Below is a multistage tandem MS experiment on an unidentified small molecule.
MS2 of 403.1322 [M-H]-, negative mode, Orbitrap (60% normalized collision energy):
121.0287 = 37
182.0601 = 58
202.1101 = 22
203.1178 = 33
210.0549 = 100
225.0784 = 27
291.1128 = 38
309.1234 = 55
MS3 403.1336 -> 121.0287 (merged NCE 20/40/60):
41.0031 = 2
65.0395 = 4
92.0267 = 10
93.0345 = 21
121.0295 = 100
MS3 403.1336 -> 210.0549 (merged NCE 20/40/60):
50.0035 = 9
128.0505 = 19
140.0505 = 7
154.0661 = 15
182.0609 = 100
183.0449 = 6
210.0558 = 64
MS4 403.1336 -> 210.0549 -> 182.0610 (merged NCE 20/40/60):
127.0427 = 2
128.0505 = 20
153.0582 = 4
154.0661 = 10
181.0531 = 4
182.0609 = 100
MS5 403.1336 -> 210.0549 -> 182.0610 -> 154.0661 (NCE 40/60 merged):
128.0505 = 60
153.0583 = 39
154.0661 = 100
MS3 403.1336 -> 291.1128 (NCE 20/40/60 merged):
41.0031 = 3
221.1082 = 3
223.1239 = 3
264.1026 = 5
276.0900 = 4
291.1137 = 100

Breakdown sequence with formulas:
C20H23N2O5S- -(C13H18N2O3S)-> C7H5O2-
{"formula": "C20H24N2O5S", "smiles": "COc1ccc(S(=O)(=O)Nc2ccc(C)c(N3CCCCC3=O)c2)c(OC)c1"}
